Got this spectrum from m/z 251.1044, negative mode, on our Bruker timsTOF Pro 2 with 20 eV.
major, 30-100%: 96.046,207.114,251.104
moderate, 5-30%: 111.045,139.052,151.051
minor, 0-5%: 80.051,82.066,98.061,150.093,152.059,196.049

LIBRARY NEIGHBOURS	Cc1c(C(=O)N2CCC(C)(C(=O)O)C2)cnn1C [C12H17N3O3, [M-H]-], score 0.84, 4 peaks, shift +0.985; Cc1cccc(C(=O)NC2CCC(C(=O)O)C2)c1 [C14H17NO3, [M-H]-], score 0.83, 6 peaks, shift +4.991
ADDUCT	[M-H]-
FORMULA	C12H16N2O4
FRAGMENTS	207.114 C11H15N2O2-; 139.052 C6H7N2O2-; 96.046 C5H6NO-
NEUTRAL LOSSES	CO2 (carbon dioxide) to 207.114
GROUPS	carboxylic acid; amide
SMILES	C=C(C)CC(NC(=O)c1c(C)noc1C)C(=O)O
